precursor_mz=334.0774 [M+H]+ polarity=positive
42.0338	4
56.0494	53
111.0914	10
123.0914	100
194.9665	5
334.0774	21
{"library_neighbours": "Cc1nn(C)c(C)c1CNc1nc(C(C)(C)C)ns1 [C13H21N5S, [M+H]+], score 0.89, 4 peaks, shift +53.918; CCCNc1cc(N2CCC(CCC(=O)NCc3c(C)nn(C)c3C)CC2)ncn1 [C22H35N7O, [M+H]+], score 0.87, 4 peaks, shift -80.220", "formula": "C16H16ClN3OS", "fragments": "194.9665 C9H4ClOS+, 123.0914 C7H11N2+, 111.0914 C6H11N2+, 42.0338 C2H4N+", "rdbe": "10", "groups": "amide; benzene ring; thiophene; pyrazole; aryl chloride", "smiles": "Cc1nn(C)c(C)c1CNC(=O)c1sc2ccccc2c1Cl", "instrument": "Orbitrap ID-X, MSn scans merged into one pseudo-MS2", "collision_energy": "merged NCE 20/30/40/60"}
